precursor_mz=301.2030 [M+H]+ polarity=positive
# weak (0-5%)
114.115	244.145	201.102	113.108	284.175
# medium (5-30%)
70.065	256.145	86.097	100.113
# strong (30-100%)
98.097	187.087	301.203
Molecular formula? C17H24N4O. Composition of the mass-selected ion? C17H25N4O+. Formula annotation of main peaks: 256.145 C15H18N3O+; 187.087 C11H11N2O+; 98.097 C6H12N+; 86.097 C5H12N+; 70.065 C4H8N+. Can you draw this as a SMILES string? COc1ccccc1-n1nccc1CNCC1(N(C)C)CC1. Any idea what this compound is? 1-[({[1-(2-methoxyphenyl)-1H-pyrazol-5-yl]methyl}amino)methyl]-N,N-dimethylcyclopropan-1-amine. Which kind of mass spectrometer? Bruker timsTOF Pro 2. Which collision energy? 20 eV. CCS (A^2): 167.3.
